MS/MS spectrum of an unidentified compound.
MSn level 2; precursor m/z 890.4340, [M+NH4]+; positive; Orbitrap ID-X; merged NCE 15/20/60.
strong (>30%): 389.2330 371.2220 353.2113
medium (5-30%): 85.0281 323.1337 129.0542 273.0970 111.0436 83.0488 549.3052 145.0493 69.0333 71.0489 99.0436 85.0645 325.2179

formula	C42H64O19
smiles	O(C)C1C(O)C(OC2CCC3(C=O)C(CCC4C3CCC3(C)C(C5=CC(=O)OC5)CCC43O)C2)OC(C)C1OC1OC(COC2OC(CO)C(O)C(O)C2O)C(O)C(O)C1O
name	Thevetin A
reported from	Thevetia peruviana, Thevetia neriifolia
